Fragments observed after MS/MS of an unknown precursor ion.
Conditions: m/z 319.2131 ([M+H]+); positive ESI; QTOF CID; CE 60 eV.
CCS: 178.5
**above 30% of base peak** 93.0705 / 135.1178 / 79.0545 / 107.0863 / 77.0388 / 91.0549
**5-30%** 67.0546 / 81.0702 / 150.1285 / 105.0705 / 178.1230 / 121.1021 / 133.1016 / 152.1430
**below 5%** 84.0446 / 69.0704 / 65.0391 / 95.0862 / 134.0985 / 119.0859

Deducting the [M+H]+ adduct from the precursor gives 319.2131 - 1.0073 = 318.2058 Da.
Accurate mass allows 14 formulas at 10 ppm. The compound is C17H26N4O2 (+0.8 ppm, 7 rings plus double bonds).
Assigned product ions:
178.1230 C11H16NO+, loss of C6H11N3O
150.1285 C10H16N+, loss of C7H11N3O2
135.1178 C10H15+, loss of C7H12N4O2
121.1021 C9H13+, loss of C8H14N4O2
107.0863 C8H11+, loss of C9H16N4O2
105.0705 C8H9+, loss of C9H18N4O2
93.0705 C7H9+, loss of C10H18N4O2
81.0702 C6H9+, loss of C11H18N4O2
79.0545 C6H7+, loss of C11H20N4O2
Cleaved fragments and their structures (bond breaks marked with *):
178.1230 *C(=O)N1CC2CC3CC(C2)CC1C3
150.1285 *N1CC2CC3CC(C2)CC1C3
135.1178 *CC1CC2CC(*)CC(C1)C2
121.1021 *C1CC2CC(*)CC(C1)C2
Formula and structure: C17H26N4O2; CCC(NC(=O)N1CC2CC3CC(C2)CC1C3)c1noc(C)n1
